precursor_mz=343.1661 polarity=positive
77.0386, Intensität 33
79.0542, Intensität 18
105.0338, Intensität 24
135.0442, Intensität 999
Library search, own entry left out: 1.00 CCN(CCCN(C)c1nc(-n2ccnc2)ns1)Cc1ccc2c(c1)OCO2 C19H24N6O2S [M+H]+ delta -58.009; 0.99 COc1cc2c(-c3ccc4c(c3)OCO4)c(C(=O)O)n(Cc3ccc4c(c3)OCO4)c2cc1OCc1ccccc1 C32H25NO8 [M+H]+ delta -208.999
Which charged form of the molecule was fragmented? [M+H]+
exact_mass_neutral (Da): 342.1580
Molecular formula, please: C19H22N2O4
Main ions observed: 135.0442 C8H7O2+; 77.0386 C6H5+
What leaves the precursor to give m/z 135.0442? C11H16N2O2
Annotation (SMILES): CCOc1cccc(CNC(=O)N(C)Cc2ccc3c(c2)OCO3)c1
MS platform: Bruker timsTOF Pro 2
Energy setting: 40 eV
CCS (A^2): 259.1
